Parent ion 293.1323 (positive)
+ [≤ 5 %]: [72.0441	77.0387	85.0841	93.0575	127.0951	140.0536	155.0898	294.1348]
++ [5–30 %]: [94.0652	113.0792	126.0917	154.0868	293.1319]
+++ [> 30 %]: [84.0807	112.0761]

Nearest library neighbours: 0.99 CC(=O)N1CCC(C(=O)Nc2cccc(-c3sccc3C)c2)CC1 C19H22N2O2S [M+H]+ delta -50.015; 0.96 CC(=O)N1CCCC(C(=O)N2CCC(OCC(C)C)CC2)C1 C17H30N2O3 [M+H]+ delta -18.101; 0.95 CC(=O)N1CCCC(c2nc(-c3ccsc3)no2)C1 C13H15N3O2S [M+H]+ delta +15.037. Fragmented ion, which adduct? [M+H]+. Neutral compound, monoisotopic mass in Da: 292.1245. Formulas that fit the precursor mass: C15H20N2O2S (+1.6 ppm), C12H18F6O (-4.0 ppm), C8H17FN8OS (+6.9 ppm), C17H18F2O2 (-8.4 ppm), C15H17FN2O3 (+9.3 ppm); 31 CHNOPSFCl formulas within 10 ppm. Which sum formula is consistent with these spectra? C15H20N2O2S. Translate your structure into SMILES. C1CC(C(=O)Nc2ccccc2SC)CCN1C(C)=O. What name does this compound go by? 1-acetyl-N-[2-(methylsulfanyl)phenyl]piperidine-4-carboxamide. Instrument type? Bruker timsTOF Pro 2. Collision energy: stepped 20/40/60 eV. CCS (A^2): 171.3.
